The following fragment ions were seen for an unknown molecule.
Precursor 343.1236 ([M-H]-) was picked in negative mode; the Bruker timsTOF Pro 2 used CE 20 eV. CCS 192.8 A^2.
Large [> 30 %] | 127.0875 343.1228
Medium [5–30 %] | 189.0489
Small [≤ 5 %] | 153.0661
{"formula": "C17H20N4O2S", "smiles": "Cc1ccc(-c2ncccc2NC(=O)N2CCCC(C(N)=O)C2)s1", "name": "N1-[2-(5-methylthiophen-2-yl)pyridin-3-yl]piperidine-1,3-dicarboxamide"}
